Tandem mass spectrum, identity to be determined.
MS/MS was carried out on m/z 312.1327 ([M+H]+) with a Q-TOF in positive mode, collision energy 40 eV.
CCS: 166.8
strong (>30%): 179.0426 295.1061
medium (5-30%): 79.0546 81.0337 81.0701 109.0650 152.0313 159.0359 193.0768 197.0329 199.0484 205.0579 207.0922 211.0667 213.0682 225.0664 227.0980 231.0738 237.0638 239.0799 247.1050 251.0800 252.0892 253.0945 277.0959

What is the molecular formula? C15H16F3N3O
Substructures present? amide; aniline nitrogen; nitrile; benzene ring; piperidine; trifluoromethyl
Structure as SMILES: N#Cc1cc(N2CCCC(CC(N)=O)C2)ccc1C(F)(F)F
